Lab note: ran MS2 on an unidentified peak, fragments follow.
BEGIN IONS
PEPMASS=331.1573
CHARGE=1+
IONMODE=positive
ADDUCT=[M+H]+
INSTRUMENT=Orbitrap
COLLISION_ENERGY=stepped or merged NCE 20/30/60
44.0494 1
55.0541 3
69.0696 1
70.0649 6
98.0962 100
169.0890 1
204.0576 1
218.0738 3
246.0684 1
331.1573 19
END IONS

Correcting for [M+H]+, the parent compound comes out at 331.1573 - 1.0073 = 330.1500 Da.
Accurate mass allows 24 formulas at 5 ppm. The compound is C19H23ClN2O (+0.4 ppm, 9 rings plus double bonds).
The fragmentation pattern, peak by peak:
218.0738 C13H13ClN+, loss of C6H11NO
98.0962 C6H12N+, loss of C13H12ClNO
70.0649 C4H8N+, loss of C15H16ClNO
55.0541 C4H7+, loss of C15H17ClN2O
Annotation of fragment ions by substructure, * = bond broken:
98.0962 *CN1CCCCC1
What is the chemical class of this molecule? Organoheterocyclic compounds > Pyrroles > Substituted pyrroles
We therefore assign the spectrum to Cc1cc(C(=O)CN2CCCCC2)c(C)n1-c1ccc(Cl)cc1, a compound of formula C19H23ClN2O.
